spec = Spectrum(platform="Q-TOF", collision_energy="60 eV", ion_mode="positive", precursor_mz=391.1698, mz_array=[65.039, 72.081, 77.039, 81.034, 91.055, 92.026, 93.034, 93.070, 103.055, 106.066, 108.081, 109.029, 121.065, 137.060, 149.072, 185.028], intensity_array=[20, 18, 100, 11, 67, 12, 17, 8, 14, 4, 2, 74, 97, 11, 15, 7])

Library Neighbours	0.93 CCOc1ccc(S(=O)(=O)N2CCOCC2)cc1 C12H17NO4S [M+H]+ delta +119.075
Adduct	[M+H]+
Neutral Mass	390.1613
Formula	C20H26N2O4S
Precursor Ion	C20H27N2O4S+
Smiles	CCCN(CC(=O)Nc1ccccc1C)S(=O)(=O)c1ccc(OCC)cc1
